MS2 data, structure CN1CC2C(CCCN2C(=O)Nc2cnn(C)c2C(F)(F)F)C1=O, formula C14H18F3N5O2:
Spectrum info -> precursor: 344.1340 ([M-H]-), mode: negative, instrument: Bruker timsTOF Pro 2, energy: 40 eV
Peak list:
96.045	5	C5H6NO-
97.020	3
102.010	3	C5N3-
123.000	3
133.002	3	C4F3N2-
135.018	3	C4H2F3N2-
149.021	6
151.088	26
153.104	55	C8H13N2O-
164.043	6	C5H5F3N3-
175.000	100
176.008	22	C5HF3N3O-
190.024	8	C6H3F3N3O-
285.097	12	C12H12F3N4O-
328.103	5	C13H13F3N5O2-
344.134	18	C14H17F3N5O2-
